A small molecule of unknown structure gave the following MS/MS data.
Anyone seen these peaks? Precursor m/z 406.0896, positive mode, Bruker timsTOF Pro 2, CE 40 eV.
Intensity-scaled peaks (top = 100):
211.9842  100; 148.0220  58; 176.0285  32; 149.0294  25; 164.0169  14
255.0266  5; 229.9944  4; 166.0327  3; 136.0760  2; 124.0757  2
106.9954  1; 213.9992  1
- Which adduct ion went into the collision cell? [M+H]+
- What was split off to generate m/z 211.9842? C10H14N2O2
- Which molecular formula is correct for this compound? C18H19N3O4S2
- Anyone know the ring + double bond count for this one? 11
- List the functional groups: amide; methoxy; sulfonamide; benzene ring; thiazole
- Structure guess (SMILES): COc1cccc(NC(=O)CN(C)S(=O)(=O)c2ccc3nc(C)sc3c2)c1
